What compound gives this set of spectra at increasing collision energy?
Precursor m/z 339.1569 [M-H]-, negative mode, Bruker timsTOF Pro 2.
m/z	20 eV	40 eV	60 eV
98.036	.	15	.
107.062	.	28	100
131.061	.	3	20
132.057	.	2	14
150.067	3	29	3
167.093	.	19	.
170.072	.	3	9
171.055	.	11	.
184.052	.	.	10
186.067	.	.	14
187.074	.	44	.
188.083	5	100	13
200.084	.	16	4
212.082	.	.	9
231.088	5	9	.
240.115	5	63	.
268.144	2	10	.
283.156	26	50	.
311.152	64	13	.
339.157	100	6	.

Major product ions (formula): 240.115 C14H14N3O-, 200.084 C11H10N3O-, 188.083 C10H10N3O-, 186.067 C10H8N3O-, 184.052 C10H6N3O-, 171.055 C10H7N2O-, 167.093 C7H11N4O-, 150.067 C7H8N3O-. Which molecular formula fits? C17H20N6O2. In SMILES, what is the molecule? Cc1ccc2nc(CN3CCCCC3c3nc(=O)[nH][nH]3)cc(=O)n2c1.
